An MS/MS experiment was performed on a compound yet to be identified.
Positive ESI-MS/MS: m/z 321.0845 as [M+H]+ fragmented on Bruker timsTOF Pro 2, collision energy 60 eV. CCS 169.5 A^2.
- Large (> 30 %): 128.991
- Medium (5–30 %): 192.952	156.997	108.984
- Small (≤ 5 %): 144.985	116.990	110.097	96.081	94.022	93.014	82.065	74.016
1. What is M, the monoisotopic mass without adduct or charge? 320.0762
2. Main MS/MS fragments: 192.952 C6H3ClFO2S+; 128.991 C6H3ClF+; 108.984 C6H2Cl+; 96.081 C6H10N+; 82.065 C5H8N+
3. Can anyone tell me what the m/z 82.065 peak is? C5H8N+
4. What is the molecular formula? C13H18ClFN2O2S
5. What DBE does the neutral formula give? 5
6. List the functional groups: primary amine, sulfonamide, benzene ring, piperidine, aryl fluoride, aryl chloride
7. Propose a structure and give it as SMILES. CC(N)C1CCCN(S(=O)(=O)c2cccc(Cl)c2F)C1
